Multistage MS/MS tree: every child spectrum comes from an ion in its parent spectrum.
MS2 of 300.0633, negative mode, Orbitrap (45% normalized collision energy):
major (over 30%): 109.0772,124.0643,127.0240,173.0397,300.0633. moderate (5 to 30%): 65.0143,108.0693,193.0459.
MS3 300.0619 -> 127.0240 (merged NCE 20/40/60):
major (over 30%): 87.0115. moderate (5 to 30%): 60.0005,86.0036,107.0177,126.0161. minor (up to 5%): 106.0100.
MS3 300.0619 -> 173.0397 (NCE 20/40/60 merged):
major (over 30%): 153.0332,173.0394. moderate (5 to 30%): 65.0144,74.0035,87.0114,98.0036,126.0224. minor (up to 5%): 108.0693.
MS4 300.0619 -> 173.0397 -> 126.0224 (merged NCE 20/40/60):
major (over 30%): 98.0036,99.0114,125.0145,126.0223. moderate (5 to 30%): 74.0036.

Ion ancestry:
C12H12F2N3O2S- -(C6H3F2N)-> C6H9N2O2S-
Adduct: [M-H]-
Formula: C12H13F2N3O2S
Smiles: CC(C)n1cnc(S(=O)(=O)Nc2ccc(F)c(F)c2)c1
Name: N-(3,4-difluorophenyl)-1-(propan-2-yl)-1H-imidazole-4-sulfonamide
